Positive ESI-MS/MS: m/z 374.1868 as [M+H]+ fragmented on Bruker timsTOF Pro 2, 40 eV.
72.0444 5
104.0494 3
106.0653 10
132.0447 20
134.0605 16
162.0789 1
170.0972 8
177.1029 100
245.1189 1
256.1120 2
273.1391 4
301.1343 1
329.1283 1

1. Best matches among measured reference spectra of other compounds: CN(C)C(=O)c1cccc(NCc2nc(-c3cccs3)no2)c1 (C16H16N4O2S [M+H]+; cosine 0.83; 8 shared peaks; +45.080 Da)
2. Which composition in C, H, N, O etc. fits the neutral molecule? C23H23N3O2
3. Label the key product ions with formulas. 177.1029 C10H13N2O+, 134.0605 C8H8NO+, 132.0447 C8H6NO+
4. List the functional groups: amide; aniline nitrogen; benzene ring
5. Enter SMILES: CN(C)C(=O)c1cccc(NCC(=O)Nc2ccccc2-c2ccccc2)c1
6. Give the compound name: 3-{[({[1,1'-biphenyl]-2-yl}carbamoyl)methyl]amino}-N,N-dimethylbenzamide
